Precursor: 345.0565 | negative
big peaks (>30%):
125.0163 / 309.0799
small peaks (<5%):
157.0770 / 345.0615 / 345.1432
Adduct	[M+Cl]-
Neutral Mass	310.0873
Formula	C18H15ClN2O
Precursor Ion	C18H15Cl2N2O-
Neutral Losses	ClH (hydrogen chloride) to 309.0799
Rdbe	12
Smiles	Cc1ccc2c(NC(=O)Cc3ccc(Cl)cc3)cccc2n1
Instrument	Orbitrap ID-X, MSn scans merged into one pseudo-MS2
Collision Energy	stepped or merged NCE 15/20/40/60
